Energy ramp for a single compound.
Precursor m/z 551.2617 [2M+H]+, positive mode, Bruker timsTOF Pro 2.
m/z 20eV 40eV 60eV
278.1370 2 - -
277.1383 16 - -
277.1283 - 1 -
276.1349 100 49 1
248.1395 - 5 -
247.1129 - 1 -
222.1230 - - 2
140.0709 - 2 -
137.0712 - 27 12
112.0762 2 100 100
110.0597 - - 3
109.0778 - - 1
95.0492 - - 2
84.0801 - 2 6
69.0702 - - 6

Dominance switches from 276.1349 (C14H18N3O3+) to 112.0762 (C6H10NO+) across the collision energy range.
1. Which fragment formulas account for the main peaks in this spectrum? 276.1349 C14H18N3O3+; 137.0712 C7H9N2O+; 112.0762 C6H10NO+
2. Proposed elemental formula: C14H17N3O3
3. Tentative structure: Cc1cc(-c2noc(C3(C)CCC(=O)NC3)n2)c(C)o1
